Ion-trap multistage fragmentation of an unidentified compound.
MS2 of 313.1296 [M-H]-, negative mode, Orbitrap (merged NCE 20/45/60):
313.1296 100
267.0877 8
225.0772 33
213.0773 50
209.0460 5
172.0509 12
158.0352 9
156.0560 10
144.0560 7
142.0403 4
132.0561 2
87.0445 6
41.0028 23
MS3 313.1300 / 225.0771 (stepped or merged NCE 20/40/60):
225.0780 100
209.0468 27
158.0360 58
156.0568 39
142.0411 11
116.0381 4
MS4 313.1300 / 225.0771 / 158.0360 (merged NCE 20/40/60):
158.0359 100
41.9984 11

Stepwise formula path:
C16H17N4O3-, minus C4H8O2 gives C12H9N4O-
{"formula": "C16H18N4O3", "smiles": "CCOC(=O)CCc1c(C)[nH]n(-c2nc3ccccc3[nH]2)c1=O", "name": "ethyl 3-[1-(1H-benzimidazol-2-yl)-5-hydroxy-3-methyl-1H-pyrazol-4-yl]propanoate"}
